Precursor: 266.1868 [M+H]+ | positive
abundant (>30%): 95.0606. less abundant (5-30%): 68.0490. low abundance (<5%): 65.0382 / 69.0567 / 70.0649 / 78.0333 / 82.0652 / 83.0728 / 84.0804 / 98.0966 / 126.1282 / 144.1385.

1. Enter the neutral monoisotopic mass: 265.1790
2. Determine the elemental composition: C14H23N3O2
3. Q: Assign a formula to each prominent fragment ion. 126.1282 C8H16N+; 95.0606 C5H7N2+; 84.0804 C5H10N+; 82.0652 C5H8N+; 70.0649 C4H8N+; 68.0490 C4H6N+
4. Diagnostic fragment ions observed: 70.0649 = pyrrolinium (proline/pyrrolidine immonium)
5. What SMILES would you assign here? CCCC1(CO)CCN(C(=O)Cc2cc(C)[nH]n2)C1
6. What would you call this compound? 1-[3-(hydroxymethyl)-3-propylpyrrolidin-1-yl]-2-(5-methyl-1H-pyrazol-3-yl)ethan-1-one
7. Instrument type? Bruker timsTOF Pro 2
8. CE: 60 eV
9. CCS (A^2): 164.3
